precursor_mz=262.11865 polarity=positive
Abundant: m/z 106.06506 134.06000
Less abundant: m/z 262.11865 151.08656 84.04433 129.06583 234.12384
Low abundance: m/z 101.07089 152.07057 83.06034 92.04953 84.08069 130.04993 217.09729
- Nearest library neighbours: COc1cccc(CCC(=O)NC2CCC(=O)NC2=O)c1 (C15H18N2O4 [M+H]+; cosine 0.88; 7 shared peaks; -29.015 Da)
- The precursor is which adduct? [M+H]+
- Formula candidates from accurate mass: C13H15N3O3 (+0.1 ppm), C11H17F2N3S (+1.0 ppm), C10H19ClF3NO (+2.5 ppm), C8H18F3N3OS (-3.4 ppm), C10H16FN3O4 (-4.3 ppm); 8 CHNOPSFCl formulas within 5 ppm
- Write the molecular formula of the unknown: C13H15N3O3
- For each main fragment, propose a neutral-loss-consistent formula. 234.12384 C12H16N3O2+; 151.08656 C8H11N2O+; 134.06000 C8H8NO+; 129.06583 C5H9N2O2+; 106.06506 C7H8N+; 101.07089 C4H9N2O+; 84.04433 C4H6NO+
- Functional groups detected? amide; imide; pyridine
- Resolved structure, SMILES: O=C1CCC(NC(=O)CCc2cccnc2)C(=O)N1
- Instrument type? Orbitrap ID-X
- Energy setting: NCE 30%
